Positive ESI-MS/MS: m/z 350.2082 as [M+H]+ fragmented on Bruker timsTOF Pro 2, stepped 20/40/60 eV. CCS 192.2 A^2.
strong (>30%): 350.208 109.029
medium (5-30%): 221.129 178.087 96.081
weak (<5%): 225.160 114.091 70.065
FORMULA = C18H27N3O4
SMILES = Cc1occc1C(=O)NC1CCN(CC(=O)NCC2CCCO2)CC1
